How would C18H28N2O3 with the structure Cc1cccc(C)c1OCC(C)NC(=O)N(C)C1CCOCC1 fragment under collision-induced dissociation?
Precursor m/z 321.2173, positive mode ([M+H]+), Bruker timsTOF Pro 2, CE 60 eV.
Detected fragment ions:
Abundant (30-100%): m/z 83.0496
Less abundant (5-30%): m/z 127.0869	121.0648	116.1078	115.0866	105.0702	85.0652	84.0451	79.0547	77.0387	67.0549
Low abundance (0-5%): m/z 103.0558	91.0553	70.0657	65.0398
